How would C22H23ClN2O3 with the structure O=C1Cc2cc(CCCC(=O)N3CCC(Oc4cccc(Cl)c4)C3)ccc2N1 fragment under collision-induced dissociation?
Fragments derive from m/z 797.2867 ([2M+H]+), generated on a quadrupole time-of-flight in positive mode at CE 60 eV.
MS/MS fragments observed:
139.101/0.027 160.077/0.038 174.092/0.038 176.109/0.037 184.073/0.039 198.068/0.856 202.087/1.000 266.096/0.182
